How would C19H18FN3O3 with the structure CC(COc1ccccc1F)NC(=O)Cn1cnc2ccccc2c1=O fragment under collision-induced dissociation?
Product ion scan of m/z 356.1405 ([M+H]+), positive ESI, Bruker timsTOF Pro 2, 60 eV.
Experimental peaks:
strong (>30%): 132.045 [C8H6NO+] 147.056 [C8H7N2O+]
medium (5-30%): 77.039 [C6H5+] 95.029 [C6H4F+] 97.045 [C6H6F+] 102.034 104.050 125.040 [C7H6FO+] 129.045 [C8H5N2+] 130.029 [C8H4NO+] 131.061 [C8H7N2+] 160.063 [C9H8N2O+]
